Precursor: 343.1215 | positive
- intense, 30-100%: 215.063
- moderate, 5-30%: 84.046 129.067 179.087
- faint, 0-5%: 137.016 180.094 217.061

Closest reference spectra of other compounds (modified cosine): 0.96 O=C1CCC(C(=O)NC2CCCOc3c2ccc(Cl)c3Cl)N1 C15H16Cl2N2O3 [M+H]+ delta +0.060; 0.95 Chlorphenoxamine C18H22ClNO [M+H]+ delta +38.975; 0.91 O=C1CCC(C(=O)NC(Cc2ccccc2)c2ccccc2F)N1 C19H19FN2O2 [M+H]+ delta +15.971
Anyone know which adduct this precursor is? [M+H]+
Possible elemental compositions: C16H22O6S (+1.5 ppm), C19H19ClN2O2 (+2.1 ppm), C12H21F2N2O5P (-4.1 ppm), C10H23N4O5PS (+4.5 ppm), C12H15F5N4O2 (+7.9 ppm); 78 CHNOPSFCl formulas within 10 ppm
Elemental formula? C19H19ClN2O2
Molecular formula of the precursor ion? C19H20ClN2O2+
Structure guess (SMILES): c1ccc(CC(NC(=O)C2CCC(=O)N2)c2ccccc2)c(Cl)c1
MS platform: Bruker timsTOF Pro 2
Energy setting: 20 eV
Collision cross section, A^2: 176.5
